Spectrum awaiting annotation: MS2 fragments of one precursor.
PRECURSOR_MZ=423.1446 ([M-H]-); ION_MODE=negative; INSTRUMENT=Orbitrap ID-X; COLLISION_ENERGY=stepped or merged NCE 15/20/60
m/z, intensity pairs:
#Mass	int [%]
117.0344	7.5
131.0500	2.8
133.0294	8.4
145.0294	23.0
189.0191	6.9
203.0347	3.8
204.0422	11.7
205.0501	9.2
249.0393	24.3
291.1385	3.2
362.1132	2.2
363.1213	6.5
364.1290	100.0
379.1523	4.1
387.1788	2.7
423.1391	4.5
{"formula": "C24H24O7", "smiles": "c1cc(C2=C(O)C(=O)OC2(Cc2ccc(O)c(CC=C(C)C)c2)C(=O)OC)ccc1O", "name": "butyrolactone i", "main_family": "Trichocomaceae"}
